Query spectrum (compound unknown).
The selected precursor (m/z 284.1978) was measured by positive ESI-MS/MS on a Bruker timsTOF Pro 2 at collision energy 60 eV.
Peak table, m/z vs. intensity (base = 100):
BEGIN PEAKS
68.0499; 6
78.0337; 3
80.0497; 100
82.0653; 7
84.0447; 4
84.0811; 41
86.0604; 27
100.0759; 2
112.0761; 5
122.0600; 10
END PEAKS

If [M+H]+ is correct, the neutral compound is 284.1978 - 1.0073 = 283.1905 Da.
Elemental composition C14H25N3O3 (+3.3 ppm, RDBE 4), picked from 9 formulas within 10 ppm.
Fragment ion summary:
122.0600 C7H8NO+, loss of C7H18N2O2
112.0761 C6H10NO+, loss of C8H16N2O2
86.0604 C4H8NO+, loss of C10H18N2O2
84.0811 C5H10N+, loss of C9H16N2O3
84.0447 C4H6NO+, loss of C10H20N2O2
82.0653 C5H8N+, loss of C9H18N2O3
80.0497 C5H6N+, loss of C9H20N2O3
78.0337 C5H4N+, loss of C9H22N2O3
68.0499 C4H6N+, loss of C10H20N2O3
Result: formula C14H25N3O3, SMILES CNC(=O)CCN1CC(OC)CC1C(=O)N1CCCC1
